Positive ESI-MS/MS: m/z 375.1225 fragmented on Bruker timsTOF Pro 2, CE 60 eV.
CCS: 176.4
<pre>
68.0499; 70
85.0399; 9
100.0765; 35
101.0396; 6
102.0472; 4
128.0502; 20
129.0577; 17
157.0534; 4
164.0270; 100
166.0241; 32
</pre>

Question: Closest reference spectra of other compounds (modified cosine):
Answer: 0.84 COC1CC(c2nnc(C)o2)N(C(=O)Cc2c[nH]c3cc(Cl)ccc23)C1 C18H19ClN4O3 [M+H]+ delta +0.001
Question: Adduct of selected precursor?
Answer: [M+H]+
Question: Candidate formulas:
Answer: C10H21Cl2FN8O2 (+1.0 ppm), C18H19ClN4O3 (+1.8 ppm), C16H21ClF2N4S (+2.3 ppm), C17H24Cl2N2O3 (-3.1 ppm), C12H26N2O7S2 (-7.8 ppm); 131 CHNOPSFCl formulas within 10 ppm
Question: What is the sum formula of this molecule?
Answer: C18H19ClN4O3
Question: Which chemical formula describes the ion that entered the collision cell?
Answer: C18H20ClN4O3+
Question: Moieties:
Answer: amide, methoxy, benzene ring, indole, pyrrolidine, aryl chloride
Question: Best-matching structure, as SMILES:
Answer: COC1CC(c2nnc(C)o2)N(C(=O)Cc2c[nH]c3ccc(Cl)cc23)C1
Question: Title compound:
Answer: 2-(5-chloro-1H-indol-3-yl)-1-[(2R,4R)-4-methoxy-2-(5-methyl-1,3,4-oxadiazol-2-yl)pyrrolidin-1-yl]ethan-1-one
